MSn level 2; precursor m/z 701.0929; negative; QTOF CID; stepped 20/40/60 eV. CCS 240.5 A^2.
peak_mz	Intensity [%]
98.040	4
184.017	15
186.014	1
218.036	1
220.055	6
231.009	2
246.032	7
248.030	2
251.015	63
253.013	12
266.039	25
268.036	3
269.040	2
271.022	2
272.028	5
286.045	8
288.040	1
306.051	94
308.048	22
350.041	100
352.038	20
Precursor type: [2M-H]-
Which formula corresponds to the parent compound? C14H13ClF3NO4
Annotation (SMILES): COc1cc(C(=O)N2CCC(C(=O)O)(C(F)(F)F)C2)ccc1Cl
